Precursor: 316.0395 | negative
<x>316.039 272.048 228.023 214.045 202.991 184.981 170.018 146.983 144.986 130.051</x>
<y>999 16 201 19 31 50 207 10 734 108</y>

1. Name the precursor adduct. [M-H]-
2. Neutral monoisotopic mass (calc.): 317.0466
3. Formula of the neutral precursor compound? C13H13ClFNO5
4. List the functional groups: carboxylic acid; amide; benzene ring; morpholine; aryl fluoride; aryl chloride
5. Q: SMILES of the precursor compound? O=C(O)C1CN(C(=O)COc2ccc(F)c(Cl)c2)CCO1
6. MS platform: Bruker timsTOF Pro 2
7. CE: 20 eV
8. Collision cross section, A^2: 166.5
